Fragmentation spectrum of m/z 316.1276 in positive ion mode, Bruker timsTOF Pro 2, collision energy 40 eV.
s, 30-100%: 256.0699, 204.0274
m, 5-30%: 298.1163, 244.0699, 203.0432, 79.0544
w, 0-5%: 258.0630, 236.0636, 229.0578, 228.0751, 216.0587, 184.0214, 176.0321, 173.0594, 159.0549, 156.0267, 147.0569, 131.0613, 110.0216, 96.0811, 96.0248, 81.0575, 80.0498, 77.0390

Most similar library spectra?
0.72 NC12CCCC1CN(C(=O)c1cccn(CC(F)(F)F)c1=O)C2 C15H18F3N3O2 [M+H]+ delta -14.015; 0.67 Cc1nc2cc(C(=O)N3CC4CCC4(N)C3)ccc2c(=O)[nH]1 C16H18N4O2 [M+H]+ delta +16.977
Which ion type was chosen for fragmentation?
[M+H]+
What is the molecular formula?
C14H16F3N3O2
Report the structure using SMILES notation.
NC12CCC1CN(C(=O)c1cccn(CC(F)(F)F)c1=O)C2
